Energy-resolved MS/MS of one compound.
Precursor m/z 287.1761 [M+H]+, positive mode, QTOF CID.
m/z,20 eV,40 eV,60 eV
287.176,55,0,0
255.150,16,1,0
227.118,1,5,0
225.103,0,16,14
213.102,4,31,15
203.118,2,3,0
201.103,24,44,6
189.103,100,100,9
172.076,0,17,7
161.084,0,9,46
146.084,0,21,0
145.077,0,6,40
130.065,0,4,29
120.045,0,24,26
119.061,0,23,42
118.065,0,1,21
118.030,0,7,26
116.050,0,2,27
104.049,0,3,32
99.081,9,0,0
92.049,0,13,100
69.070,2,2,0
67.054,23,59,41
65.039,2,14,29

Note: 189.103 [C11H13N2O+] is the top peak at low CE, replaced by 92.049 [C6H6N+] once the energy is high.
Question: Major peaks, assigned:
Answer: 255.150 C16H19N2O+; 225.103 C14H13N2O+; 213.102 C13H13N2O+; 201.103 C12H13N2O+; 189.103 C11H13N2O+; 172.076 C11H10NO+; 161.084 C10H11NO+; 146.084 C9H10N2+
Question: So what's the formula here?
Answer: C17H22N2O2
Question: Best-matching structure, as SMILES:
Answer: COCC(Nc1cccc(-c2nc(C)c(C)o2)c1)C1CC1
